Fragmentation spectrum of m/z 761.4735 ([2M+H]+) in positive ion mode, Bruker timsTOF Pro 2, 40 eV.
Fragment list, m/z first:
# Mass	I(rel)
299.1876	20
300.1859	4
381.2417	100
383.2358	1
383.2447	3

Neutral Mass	380.2325
Formula	C21H28N6O
Fragments	381.2417 C21H29N6O+; 299.1876 C17H23N4O+
Smiles	c1(C(=O)NCC(C)Cn2ccnc2C)cc(C)nc2c1nc1n2CCCCC1
